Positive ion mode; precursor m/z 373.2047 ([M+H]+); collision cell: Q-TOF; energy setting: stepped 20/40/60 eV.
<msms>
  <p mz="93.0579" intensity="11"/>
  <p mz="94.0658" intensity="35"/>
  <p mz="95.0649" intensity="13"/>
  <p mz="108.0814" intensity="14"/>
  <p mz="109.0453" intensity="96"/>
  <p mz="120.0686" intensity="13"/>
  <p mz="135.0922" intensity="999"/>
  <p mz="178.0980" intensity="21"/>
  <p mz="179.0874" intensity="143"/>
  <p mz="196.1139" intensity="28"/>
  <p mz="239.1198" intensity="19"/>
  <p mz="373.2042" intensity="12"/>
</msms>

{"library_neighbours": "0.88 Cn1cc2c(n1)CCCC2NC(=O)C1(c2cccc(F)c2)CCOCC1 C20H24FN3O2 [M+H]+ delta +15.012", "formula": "C20H25FN4O2", "smiles": "Cn1ncc2c1CCCC2NC(=O)NC(c1ccc(F)cc1)C1CCCO1"}
